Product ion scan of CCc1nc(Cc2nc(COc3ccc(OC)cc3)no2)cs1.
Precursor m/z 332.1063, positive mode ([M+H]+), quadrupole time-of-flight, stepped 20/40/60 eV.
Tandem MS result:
30-100%: m/z 126.0378,154.0329,162.0557,179.0821
5-30%: m/z 77.0392,109.0650,110.0606,134.0608,137.0603,138.0555,149.0714,164.0589
